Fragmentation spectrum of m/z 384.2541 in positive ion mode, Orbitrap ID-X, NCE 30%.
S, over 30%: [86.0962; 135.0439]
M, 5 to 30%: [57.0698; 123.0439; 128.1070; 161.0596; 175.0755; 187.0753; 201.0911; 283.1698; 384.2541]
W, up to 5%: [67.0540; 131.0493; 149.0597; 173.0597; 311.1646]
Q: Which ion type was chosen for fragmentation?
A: [M+H]+
Q: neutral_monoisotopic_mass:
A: 383.2460
Q: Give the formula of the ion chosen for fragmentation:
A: C24H34NO3+
Q: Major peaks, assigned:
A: 161.0596 C10H9O2+, 135.0439 C8H7O2+, 86.0962 C5H12N+
Q: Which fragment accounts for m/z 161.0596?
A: C10H9O2+
Q: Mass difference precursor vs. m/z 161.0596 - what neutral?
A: C14H25NO
Q: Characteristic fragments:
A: 57.0698 = butyl cation
Q: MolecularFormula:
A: C24H33NO3
Q: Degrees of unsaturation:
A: 9
Q: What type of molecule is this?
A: Organoheterocyclic compounds > Benzodioxoles
Q: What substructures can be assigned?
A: amide; benzene ring
Q: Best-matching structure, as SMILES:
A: CC(C)CNC(=O)C=CC=CCCCCCCC=Cc1ccc2c(c1)OCO2
Q: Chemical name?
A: guineensine
